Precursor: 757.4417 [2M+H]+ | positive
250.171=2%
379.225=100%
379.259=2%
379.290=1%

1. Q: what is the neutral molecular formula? C21H26N6O
2. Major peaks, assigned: 379.225 C21H27N6O+
3. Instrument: Bruker timsTOF Pro 2
4. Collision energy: 20 eV
5. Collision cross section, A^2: 263.6
